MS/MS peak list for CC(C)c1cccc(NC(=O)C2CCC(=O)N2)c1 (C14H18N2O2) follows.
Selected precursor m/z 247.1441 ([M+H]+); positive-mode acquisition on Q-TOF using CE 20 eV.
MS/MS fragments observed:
strong [above 30% of base peak]: [136.112 [C9H14N+], 84.045 [C4H6NO+]]
weak [below 5%]: [247.145 [C14H19N2O2+], 94.065 [C6H8N+]]
